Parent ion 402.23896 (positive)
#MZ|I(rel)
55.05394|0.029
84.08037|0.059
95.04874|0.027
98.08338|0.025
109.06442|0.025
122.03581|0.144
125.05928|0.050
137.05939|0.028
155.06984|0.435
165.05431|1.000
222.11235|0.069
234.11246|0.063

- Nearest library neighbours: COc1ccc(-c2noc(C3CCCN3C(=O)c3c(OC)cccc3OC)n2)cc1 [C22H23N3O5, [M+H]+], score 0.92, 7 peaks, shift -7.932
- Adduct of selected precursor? [M+H]+
- Monoisotopic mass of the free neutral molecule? 401.2315
- Candidate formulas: C22H31N3O4 (+0.6 ppm), C12H32FN9O3S (-4.0 ppm), C15H28FN9O3 (+4.4 ppm); 30 CHNOPSFCl formulas within 5 ppm
- Composition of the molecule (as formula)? C22H31N3O4
- Known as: 1-(CYCLOPROPYLMETHYL)-3-[4-(3,5-DIMETHOXYBENZOYL)-1,4-DIAZEPAN-1-YL]PYRROLIDIN-2-ONE
- Suggested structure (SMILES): COc1cc(OC)cc(C(=O)N2CCCN(C3CCN(CC4CC4)C3=O)CC2)c1
- Which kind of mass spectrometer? Orbitrap ID-X
- Energy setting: 60% (normalized)
